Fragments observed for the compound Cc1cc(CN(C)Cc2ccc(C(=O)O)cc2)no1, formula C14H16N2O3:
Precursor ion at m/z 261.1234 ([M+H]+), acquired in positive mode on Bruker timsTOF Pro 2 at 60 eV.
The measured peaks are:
strong (>30%): 77.0393 107.0499
medium (5-30%): 79.0550 135.0454
